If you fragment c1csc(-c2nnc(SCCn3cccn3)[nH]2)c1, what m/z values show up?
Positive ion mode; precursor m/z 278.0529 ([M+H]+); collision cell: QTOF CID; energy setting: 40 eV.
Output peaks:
|MZ|Relative intensity [%]|
|:---|:---|
|95.0609|12|
|108.9983|9|
|110.0062|100|
|123.0014|11|
|151.0325|16|
|152.0288|8|
|210.0161|67|
|212.0122|8|
